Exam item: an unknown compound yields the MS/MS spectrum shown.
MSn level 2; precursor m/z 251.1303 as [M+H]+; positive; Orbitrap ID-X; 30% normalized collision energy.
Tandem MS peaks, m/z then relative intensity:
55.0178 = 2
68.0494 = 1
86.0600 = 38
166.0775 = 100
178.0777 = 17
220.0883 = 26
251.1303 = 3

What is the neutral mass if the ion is [M+H]+? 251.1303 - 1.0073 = 250.1230 Da.
6 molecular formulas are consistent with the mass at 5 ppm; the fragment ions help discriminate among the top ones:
C12H15FN4O +0.1 ppm, 100%
C14H19ClN2 -2.6 ppm, 14%
C11H22O4S -3.4 ppm, 1%
C9H16F2N4O2 -4.4 ppm, 36%
C15H14N4 +4.7 ppm, 64%
The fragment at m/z 86.0600 argues against C15H14N4, since only C12H15FN4O gives a fit, namely C4H8NO+.
Chosen: C12H15FN4O. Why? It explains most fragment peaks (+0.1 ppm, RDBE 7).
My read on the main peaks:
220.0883 C11H11FN3O+, loss of methylamine (CH5N)
178.0777 C9H9FN3+, loss of C3H7NO
166.0775 C8H9FN3+, loss of C4H7NO
86.0600 C4H8NO+, loss of C8H8FN3
Rough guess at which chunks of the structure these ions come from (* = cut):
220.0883 *C(=O)CCNc1nc2ccc(F)cc2n1C
178.0777 *CNc1nc2ccc(F)cc2n1C
166.0775 *Nc1nc2ccc(F)cc2n1C
86.0600 *CCC(=O)NC
The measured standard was 3-[(6-fluoro-1-methyl-1H-1,3-benzodiazol-2-yl)amino]-N-methylpropanamide (C12H15FN4O), SMILES CNC(=O)CCNc1nc2ccc(F)cc2n1C.
